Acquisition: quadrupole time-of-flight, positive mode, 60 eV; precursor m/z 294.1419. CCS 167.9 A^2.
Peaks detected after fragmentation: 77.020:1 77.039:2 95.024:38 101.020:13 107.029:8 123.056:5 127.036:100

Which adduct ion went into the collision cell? [M+H]+. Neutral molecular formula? C15H17F2N3O. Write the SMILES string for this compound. CCn1cc(C(=O)NCC(C)c2ccc(F)c(F)c2)cn1.
